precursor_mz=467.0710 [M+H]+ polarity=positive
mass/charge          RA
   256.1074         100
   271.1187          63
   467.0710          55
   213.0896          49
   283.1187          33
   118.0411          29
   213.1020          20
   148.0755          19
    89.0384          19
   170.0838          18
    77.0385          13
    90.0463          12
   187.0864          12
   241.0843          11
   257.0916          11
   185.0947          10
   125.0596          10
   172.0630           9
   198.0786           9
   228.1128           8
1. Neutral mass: 466.0641
2. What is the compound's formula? C22H19BrN4O3
3. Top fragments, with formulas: 283.1187 C15H15N4O2+, 271.1187 C14H15N4O2+, 118.0411 C8H6O+
4. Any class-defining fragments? 77.0385 = phenyl
5. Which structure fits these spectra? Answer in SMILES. COc1cccc(-n2nc3c(=O)n(CC(=O)c4ccc(Br)cc4)nc(C)c3c2C)c1
6. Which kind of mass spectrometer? Orbitrap ID-X, MSn scans merged into one pseudo-MS2
7. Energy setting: NCE 20/40/45/60 merged
